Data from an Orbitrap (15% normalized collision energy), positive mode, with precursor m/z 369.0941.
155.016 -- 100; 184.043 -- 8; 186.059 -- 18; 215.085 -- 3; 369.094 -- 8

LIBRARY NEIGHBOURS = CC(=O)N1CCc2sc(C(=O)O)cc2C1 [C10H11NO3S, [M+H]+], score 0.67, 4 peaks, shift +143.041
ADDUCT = [M+H]+
FORMULA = C16H20N2O4S2
FRAGMENTS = 215.085 C9H15N2O2S+, 186.059 C8H12NO2S+, 184.043 C8H10NO2S+, 155.016 C7H7O2S+
RDBE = 8
GROUPS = carboxylic acid, tertiary amine, sulfonamide, benzene ring, thiophene
SMILES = Cc1sc(C(=O)O)cc1CN(C)C(C)c1ccc(S(N)(=O)=O)cc1
